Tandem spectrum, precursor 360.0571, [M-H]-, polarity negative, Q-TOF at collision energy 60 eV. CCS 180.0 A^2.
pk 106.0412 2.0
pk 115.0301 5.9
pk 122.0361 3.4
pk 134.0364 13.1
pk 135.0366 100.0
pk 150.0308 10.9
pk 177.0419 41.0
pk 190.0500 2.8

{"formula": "C15H12FN5O3S", "fragments": "177.0419 C7H5N4O2-", "smiles": "n1c(C)c(O)nc2nc(SCC(=O)Nc3ccc(F)cc3)[nH]c(=O)c12"}
